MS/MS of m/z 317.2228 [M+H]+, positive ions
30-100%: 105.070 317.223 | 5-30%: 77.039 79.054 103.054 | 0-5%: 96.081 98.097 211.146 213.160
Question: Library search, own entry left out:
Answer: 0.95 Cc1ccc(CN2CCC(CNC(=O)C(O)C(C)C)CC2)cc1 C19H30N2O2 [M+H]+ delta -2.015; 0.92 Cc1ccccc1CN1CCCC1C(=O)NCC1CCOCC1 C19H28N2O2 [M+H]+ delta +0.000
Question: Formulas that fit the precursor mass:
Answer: C12H28N8S (-0.8 ppm), C19H28N2O2 (+1.4 ppm), C17H33O3P (-3.8 ppm), C14H29ClN6 (+4.1 ppm), C14H28F4N2O (+5.5 ppm); 12 CHNOPSFCl formulas within 10 ppm
Question: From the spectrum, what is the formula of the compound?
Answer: C19H28N2O2
Question: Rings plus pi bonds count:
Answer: 7
Question: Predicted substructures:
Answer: amide, alcohol, tertiary amine, benzene ring, piperidine
Question: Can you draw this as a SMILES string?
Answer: Cc1ccc(CN2CCC(CNC(=O)C3(O)CCC3)CC2)cc1
Question: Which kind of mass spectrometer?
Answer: Bruker timsTOF Pro 2
Question: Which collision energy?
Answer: stepped 20/40/60 eV
Question: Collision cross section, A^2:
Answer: 176.4
